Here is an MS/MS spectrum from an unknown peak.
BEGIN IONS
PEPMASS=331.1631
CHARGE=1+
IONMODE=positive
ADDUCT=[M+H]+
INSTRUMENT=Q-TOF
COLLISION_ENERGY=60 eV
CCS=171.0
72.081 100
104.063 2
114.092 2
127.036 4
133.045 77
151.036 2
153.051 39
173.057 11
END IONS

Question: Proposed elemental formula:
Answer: C16H21F3N2O2
Question: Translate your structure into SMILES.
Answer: CC(=O)NC(C(=O)NCCc1ccc(C(F)(F)F)cc1)C(C)C
